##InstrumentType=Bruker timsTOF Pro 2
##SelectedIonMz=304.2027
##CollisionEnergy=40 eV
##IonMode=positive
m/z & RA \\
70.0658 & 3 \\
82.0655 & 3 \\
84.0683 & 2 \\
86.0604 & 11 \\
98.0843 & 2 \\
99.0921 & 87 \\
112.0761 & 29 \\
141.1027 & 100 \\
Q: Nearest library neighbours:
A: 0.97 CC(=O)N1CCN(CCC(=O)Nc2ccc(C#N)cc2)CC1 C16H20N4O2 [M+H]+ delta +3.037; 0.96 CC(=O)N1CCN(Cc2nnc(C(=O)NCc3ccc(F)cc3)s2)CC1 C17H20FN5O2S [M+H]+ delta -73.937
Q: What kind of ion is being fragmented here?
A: [M+H]+
Q: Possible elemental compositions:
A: C17H25N3O2 (+2.5 ppm), C16H30ClNO2 (-3.6 ppm), C12H23F2N7 (-9.5 ppm); 10 CHNOPSFCl formulas within 10 ppm
Q: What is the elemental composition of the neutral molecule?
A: C17H25N3O2
Q: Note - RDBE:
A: 7
Q: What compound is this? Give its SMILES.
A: CC(=O)N1CCN(CCC(=O)Nc2cccc(C)c2C)CC1
